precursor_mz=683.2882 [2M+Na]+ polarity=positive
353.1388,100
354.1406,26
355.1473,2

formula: C17H19FN4O2
fragments: 353.1388 C17H19FN4NaO2+
rdbe: 10
instrument: Bruker timsTOF Pro 2
collision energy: 20 eV
ccs: 255.0
